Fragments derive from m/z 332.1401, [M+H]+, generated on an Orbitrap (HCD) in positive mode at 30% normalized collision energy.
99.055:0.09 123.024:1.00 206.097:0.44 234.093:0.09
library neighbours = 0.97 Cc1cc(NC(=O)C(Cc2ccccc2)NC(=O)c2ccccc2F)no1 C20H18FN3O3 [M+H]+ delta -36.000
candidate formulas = C17H18FN3O3 (-1.2 ppm), C11H26ClN3O4S (-1.3 ppm), C12H19ClFN7O (+1.4 ppm), C9H20ClF2N7O2 (-2.1 ppm), C12H27ClNO5P (+3.9 ppm); 30 CHNOPSFCl formulas within 5 ppm
formula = C17H18FN3O3
smiles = Cc1cc(NC(=O)C2CCN(C(=O)c3ccccc3F)CC2)no1
